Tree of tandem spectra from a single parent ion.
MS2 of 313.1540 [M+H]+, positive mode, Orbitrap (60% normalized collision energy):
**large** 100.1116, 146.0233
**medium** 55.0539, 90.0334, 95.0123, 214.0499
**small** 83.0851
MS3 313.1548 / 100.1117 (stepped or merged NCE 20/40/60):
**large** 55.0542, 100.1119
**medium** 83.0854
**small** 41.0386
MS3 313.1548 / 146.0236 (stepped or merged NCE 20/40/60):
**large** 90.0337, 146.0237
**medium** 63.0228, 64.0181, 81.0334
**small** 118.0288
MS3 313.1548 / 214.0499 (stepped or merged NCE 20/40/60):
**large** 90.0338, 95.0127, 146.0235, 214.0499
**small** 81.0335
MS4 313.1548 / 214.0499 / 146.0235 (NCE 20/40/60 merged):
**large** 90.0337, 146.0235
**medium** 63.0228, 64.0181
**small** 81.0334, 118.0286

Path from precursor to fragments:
C18H21N2O3+, minus C12H7NO3 gives C6H14N+
C18H21N2O3+, minus C10H17NO gives C8H4NO2+
C18H21N2O3+, minus C6H13N gives C12H8NO3+, minus C4H4O gives C8H4NO2+
- Candidate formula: C18H20N2O3
- Output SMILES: N1(C(=O)c2ccccc2NC(=O)c2ccco2)CCCC(C)C1
